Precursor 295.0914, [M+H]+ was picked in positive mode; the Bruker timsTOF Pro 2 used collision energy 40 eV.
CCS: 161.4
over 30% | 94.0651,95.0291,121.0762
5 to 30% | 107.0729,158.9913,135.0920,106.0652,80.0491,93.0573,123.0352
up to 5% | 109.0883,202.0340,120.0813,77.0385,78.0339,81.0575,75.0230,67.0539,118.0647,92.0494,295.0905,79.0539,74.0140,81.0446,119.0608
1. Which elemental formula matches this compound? C14H15FN2O2S
2. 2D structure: CC1c2cccn2CCN1S(=O)(=O)c1ccc(F)cc1
3. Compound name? 2-(4-fluorobenzenesulfonyl)-1-methyl-1H,2H,3H,4H-pyrrolo[1,2-a]pyrazine
